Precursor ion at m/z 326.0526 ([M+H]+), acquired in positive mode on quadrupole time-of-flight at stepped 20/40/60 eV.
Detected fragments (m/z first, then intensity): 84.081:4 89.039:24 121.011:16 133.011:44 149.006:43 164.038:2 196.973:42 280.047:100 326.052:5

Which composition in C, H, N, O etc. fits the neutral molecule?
C14H15NO4S2
2D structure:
CC1CCC(C(=O)O)N1S(=O)(=O)c1csc2ccccc12
